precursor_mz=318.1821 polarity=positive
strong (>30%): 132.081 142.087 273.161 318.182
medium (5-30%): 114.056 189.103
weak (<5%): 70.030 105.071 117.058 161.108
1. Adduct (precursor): [M+H]+
2. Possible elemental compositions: C17H23N3O3 (+2.8 ppm), C15H25F2N3S (+3.5 ppm), C14H27ClF3NO (+4.7 ppm), C11H24N7O2P (+6.0 ppm); 23 CHNOPSFCl formulas within 10 ppm
3. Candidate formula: C17H23N3O3
4. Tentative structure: NC(=O)C1c2ccccc2CCN1CCC(=O)N1CCOCC1
5. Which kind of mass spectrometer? Bruker timsTOF Pro 2
6. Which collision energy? stepped 20/40/60 eV
7. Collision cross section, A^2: 176.2
